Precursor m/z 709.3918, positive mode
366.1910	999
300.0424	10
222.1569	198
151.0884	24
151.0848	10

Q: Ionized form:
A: [2M+Na]+
Q: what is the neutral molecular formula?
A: C18H25N5O2
Q: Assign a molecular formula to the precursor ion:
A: C36H50N10NaO4+
Q: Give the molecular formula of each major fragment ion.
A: 366.1910 C18H25N5NaO2+, 222.1569 C10H21N3NaO+
Q: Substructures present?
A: amide, tertiary amine, benzene ring, pyrrolidine, pyrazole
Q: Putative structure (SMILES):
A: C1CCC(C(=O)N(C)C)N1CCCNC(=O)c1n[nH]c2ccccc12
Q: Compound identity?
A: N-{3-[2-(dimethylcarbamoyl)pyrrolidin-1-yl]propyl}-1H-indazole-3-carboxamide
Q: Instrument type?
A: Bruker timsTOF Pro 2
Q: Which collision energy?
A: 60 eV
Q: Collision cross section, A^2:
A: 255.5
